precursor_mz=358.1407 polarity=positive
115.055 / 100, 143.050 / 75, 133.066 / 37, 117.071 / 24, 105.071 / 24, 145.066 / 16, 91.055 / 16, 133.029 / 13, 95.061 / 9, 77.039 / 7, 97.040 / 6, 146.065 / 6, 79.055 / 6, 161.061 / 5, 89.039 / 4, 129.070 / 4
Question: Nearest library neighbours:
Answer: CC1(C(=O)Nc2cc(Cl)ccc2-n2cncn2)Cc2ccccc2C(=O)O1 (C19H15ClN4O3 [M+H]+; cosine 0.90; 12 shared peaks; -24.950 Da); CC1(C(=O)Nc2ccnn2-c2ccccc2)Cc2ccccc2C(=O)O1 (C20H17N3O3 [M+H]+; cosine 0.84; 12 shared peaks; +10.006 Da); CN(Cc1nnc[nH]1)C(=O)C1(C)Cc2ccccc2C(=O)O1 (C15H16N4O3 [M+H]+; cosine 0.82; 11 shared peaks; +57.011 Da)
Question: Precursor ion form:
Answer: [M+H]+
Question: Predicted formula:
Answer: C18H19N3O5
Question: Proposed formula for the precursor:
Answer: C18H20N3O5+
Question: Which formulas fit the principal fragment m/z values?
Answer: 143.050 C10H7O+; 133.066 C9H9O+; 117.071 C9H9+; 115.055 C9H7+; 105.071 C8H9+
Question: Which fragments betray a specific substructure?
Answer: 91.055 = benzyl/tropylium; 77.039 = phenyl
Question: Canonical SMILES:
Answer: C1(OCc2nc(C)no2)CN(C(=O)C2(C)Cc3ccccc3C(=O)O2)C1
Question: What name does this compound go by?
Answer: 3-methyl-3-{3-[(3-methyl-1,2,4-oxadiazol-5-yl)methoxy]azetidine-1-carbonyl}-3,4-dihydro-1H-2-benzopyran-1-one
Question: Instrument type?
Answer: Bruker timsTOF Pro 2
Question: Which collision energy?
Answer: 60 eV
Question: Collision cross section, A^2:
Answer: 175.9
